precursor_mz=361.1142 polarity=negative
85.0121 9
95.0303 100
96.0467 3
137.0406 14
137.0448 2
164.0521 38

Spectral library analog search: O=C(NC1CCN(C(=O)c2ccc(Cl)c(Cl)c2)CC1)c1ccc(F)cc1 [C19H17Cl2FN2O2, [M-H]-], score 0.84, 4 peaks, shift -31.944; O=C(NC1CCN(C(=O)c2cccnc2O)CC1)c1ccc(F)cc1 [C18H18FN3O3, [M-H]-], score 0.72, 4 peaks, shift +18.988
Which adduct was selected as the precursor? [M-H]-
Monoisotopic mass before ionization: 362.1213
Formulas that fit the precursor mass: C17H19FN4O2S (+0.6 ppm), C15H26Cl2F2O3 (-3.4 ppm), C16H23FO6S (+4.2 ppm), C12H22N6O3S2 (+5.5 ppm), C12H17ClF2N8O (+9.1 ppm); 106 CHNOPSFCl formulas within 10 ppm
Molecular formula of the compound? C17H19FN4O2S
What's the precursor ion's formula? C17H18FN4O2S-
Which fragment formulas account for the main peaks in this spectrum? 164.0521 C9H7FNO-; 137.0406 C8H6FO-; 95.0303 C6H4F-
Putative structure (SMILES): CCc1nnsc1C(=O)N1CCC(NC(=O)c2ccc(F)cc2)CC1
Instrument: Bruker timsTOF Pro 2
Energy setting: 60 eV
CCS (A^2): 188.5
